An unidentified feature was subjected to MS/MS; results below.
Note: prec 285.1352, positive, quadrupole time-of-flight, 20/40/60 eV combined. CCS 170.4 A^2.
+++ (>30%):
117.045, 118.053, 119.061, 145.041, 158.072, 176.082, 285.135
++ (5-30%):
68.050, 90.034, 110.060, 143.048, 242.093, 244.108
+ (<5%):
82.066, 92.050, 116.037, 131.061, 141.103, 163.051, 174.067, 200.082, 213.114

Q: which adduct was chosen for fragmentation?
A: [M+H]+
Q: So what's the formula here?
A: C15H16N4O2
Q: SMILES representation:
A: Cc1noc(C)c1CN(C)C(=O)c1ccc2[nH]cnc2c1
Q: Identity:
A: N-[(3,5-dimethyl-1,2-oxazol-4-yl)methyl]-N-methyl-1H-1,3-benzodiazole-5-carboxamide
